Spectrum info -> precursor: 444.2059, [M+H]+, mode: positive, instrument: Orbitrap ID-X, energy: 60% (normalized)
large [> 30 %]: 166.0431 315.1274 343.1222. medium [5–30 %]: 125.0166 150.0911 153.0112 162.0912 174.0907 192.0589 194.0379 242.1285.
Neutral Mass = 443.1991
Formula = C22H29N5O3S
Rdbe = 11
Smiles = COc1cccc(N2CCN(c3cc(SCC(=O)NCC4CCCO4)ncn3)CC2)c1
Name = 2-({6-[4-(3-METHOXYPHENYL)PIPERAZIN-1-YL]PYRIMIDIN-4-YL}SULFANYL)-N-[(OXOLAN-2-YL)METHYL]ACETAMIDE
